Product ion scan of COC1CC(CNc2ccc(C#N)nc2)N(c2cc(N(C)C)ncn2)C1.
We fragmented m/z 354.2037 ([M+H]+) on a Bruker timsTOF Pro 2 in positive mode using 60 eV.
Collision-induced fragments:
strong (>30%): 149.0826 151.0983 163.0987 179.0932 203.1296
medium (5-30%): 95.0606 123.0801 235.1557
Ion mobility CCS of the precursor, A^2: 175.5
